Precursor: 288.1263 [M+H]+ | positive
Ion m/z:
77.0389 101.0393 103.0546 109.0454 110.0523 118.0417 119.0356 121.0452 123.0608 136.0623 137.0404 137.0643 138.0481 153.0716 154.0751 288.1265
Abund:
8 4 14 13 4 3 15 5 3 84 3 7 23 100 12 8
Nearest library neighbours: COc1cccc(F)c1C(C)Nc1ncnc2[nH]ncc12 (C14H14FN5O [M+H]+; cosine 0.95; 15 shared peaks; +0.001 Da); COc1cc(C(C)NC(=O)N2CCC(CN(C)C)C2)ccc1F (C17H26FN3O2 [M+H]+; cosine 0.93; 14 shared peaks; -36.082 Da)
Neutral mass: 287.1182
Formula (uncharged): C14H14FN5O
Which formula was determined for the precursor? C14H15FN5O+
Anything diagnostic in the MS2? 136.0623 = protonated adenine, 109.0454 = fluorobenzyl, 77.0389 = phenyl
What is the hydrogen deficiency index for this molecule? 10
Suggested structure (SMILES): COc1ccc(C(C)Nc2ncnc3nc[nH]c23)cc1F
Which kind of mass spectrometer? Bruker timsTOF Pro 2
Collision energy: 20/40/60 eV combined
CCS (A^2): 163.6
